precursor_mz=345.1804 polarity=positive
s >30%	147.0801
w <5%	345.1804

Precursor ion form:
[M+H]+
Neutral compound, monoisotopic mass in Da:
344.1736
Possible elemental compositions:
C16H28ClF3O2 (+0.4 ppm), C17H26F2N2OS (-0.8 ppm), C19H24N2O4 (-1.4 ppm), C12H29FN4O2S2 (+4.4 ppm), C13H29ClN2O6 (+5.0 ppm); 26 CHNOPSFCl formulas within 5 ppm
Formula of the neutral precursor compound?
C19H24N2O4
Calc. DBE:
9
Which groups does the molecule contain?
amide, imide, benzene ring, piperidine, morpholine
What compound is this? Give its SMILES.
CCCc1ccc(C(=O)N2CCC(N3C(=O)COCC3=O)CC2)cc1
Identify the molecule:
4-[1-(4-propylbenzoyl)piperidin-4-yl]morpholine-3,5-dione
MS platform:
Orbitrap ID-X
Collision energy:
NCE 30
